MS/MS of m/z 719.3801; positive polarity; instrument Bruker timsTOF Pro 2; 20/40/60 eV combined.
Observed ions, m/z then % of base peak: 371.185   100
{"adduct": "[2M+Na]+", "formula": "C21H24N4O", "precursor_ion": "C42H48N8NaO2+"}
